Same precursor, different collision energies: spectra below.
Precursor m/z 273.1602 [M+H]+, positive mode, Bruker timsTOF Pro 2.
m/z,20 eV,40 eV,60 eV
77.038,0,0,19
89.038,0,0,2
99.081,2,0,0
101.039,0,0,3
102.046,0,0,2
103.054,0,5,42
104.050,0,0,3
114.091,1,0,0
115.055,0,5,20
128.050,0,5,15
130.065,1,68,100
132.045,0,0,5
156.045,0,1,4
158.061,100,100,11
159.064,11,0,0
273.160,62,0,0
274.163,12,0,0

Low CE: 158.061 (C10H8NO+) most intense. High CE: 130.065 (C9H8N+) most intense.
{"fragments": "158.061 C10H8NO+; 130.065 C9H8N+; 128.050 C9H6N+; 77.038 C6H5+", "formula": "C16H20N2O2", "smiles": "CC(NCc1cc2ccccc2nc1O)C1CCCO1"}
